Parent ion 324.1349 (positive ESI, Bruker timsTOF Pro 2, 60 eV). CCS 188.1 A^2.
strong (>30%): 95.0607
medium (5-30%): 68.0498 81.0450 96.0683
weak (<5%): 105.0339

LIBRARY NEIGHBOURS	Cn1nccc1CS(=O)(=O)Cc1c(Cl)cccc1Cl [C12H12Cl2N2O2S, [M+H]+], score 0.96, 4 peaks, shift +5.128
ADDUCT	[M+H]+
CANDIDATE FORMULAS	C18H17N3O3 (+2.0 ppm), C16H22NO4P (-3.2 ppm), C9H22N7O2PS (-5.3 ppm); 42 CHNOPSFCl formulas within 10 ppm
FORMULA	C18H17N3O3
NAME	(1-methyl-1H-imidazol-5-yl)methyl 5-cyclopropyl-2-phenyl-1,3-oxazole-4-carboxylate
SMILES	c1cccc(-c2nc(C(=O)OCc3cncn3C)c(C3CC3)o2)c1
